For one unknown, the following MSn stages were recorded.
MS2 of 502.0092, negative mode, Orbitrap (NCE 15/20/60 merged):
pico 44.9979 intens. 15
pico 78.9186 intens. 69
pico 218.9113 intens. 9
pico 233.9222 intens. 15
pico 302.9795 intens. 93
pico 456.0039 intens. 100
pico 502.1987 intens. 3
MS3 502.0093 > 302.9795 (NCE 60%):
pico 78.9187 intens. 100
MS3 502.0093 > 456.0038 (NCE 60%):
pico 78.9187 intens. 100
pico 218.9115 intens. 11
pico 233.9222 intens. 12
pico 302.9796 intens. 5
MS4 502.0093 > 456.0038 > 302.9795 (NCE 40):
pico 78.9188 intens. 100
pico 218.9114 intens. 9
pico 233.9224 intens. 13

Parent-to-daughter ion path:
C18H21BrN3O5S2- -(CH2O2)-> C17H19BrN3O3S2- -(C7H7NOS)-> C10H12BrN2O2S-
Selected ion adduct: [M+HCOO]-. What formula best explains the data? C17H20BrN3O3S2. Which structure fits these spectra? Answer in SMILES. c1ccsc1C(C)NC(=O)N1CCN(S(=O)(=O)c2cccc(Br)c2)CC1.
